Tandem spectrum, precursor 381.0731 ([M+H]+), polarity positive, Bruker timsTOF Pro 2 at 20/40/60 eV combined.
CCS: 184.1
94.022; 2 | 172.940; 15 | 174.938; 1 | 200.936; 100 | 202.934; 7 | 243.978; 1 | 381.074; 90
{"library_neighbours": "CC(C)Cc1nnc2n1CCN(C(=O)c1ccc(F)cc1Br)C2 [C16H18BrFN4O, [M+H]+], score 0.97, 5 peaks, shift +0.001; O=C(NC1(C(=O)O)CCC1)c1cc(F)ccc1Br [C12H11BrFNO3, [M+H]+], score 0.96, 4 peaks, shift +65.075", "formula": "C16H18BrFN4O", "precursor_ion": "C16H19BrFN4O+", "fragments": "200.936 C7H3BrFO+, 172.940 C6H3BrF+", "groups": "amide, benzene ring, aryl fluoride, aryl bromide", "smiles": "CC(C)Cc1nnc2n1CCN(C(=O)c1ccc(Br)cc1F)C2", "name": "7-(4-bromo-2-fluorobenzoyl)-3-(2-methylpropyl)-5H,6H,7H,8H-[1,2,4]triazolo[4,3-a]pyrazine"}
